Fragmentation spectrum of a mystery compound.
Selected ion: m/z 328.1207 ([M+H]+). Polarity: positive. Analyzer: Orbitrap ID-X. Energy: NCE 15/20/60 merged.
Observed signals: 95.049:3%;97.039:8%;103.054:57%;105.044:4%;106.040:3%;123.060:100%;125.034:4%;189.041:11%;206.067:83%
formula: C16H14FN5O2
rdbe: 12
name: N-[1-(4-FLUOROPHENYL)ETHYL]-2-[5-(PYRAZIN-2-YL)-1,3,4-OXADIAZOL-2-YL]ACETAMIDE
smiles: C(C(=O)NC(C)c1ccc(F)cc1)c1nnc(-c2cnccn2)o1
